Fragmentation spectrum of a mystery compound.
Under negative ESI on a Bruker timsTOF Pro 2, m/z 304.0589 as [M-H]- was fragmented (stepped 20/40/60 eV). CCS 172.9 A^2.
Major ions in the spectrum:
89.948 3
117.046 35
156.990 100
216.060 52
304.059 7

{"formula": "C14H15N3OS2", "groups": "amide, thioether, benzene ring", "smiles": "CC(Sc1nnc(C2CC2)s1)C(=O)Nc1ccccc1", "name": "2-[(5-cyclopropyl-1,3,4-thiadiazol-2-yl)sulfanyl]-N-phenylpropanamide"}
